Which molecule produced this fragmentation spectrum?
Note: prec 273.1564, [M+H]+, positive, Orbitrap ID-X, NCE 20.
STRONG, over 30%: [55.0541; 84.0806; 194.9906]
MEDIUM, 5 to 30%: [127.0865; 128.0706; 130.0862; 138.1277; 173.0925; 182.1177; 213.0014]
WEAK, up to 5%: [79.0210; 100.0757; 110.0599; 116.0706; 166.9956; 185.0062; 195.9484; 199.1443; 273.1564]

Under [M+H]+, neutral M equals 273.1564 - 1.0073 = 272.1491 Da.
Against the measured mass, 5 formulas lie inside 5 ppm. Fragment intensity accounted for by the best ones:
C11H20N4O4 +2.5 ppm, 70%
C12H16N8 -2.5 ppm, 47%
C9H22F2N4OS +3.3 ppm, 49%
m/z 130.0862 unexplained by C9H22F2N4OS; explained by C11H20N4O4 as C6H12NO2+.
C11H20N4O4 was retained as the molecular formula: +2.5 ppm, RDBE 4, best fragment agreement.
Observed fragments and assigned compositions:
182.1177 C10H16NO2+, loss of CH5N3O2
173.0925 C7H13N2O3+, loss of C4H8N2O
130.0862 C6H12NO2+, loss of C5H9N3O2
128.0706 C6H10NO2+, loss of C5H11N3O2
127.0865 C6H11N2O+, loss of C5H10N2O3
84.0806 C5H10N+, loss of C6H11N3O4
55.0541 C4H7+, loss of C7H14N4O4
The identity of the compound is CC1(CCOC(=O)NCCCCC(N)C(=O)O)N=N1, formula C11H20N4O4.
